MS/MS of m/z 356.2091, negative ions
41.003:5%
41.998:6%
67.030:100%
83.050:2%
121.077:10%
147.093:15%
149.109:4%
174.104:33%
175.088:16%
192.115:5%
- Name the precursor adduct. [M-H]-
- What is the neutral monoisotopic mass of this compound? 357.2165
- Candidate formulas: C19H27N5O2 (-0.3 ppm), C14H30F3N5S (-2.9 ppm), C14H27F4N5O (+3.4 ppm); 15 CHNOPSFCl formulas within 5 ppm
- Which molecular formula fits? C19H27N5O2
- Deduce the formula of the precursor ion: C19H26N5O2-
- Diagnostic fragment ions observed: 41.998 = cyanate
- List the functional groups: amide, alcohol, pyrazole
- Putative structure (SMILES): O=C(CCc1n[nH]c2c1CCCC2)NC1CC(Cn2cccn2)CC1O
- Instrument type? Orbitrap ID-X
- Energy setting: NCE 60%
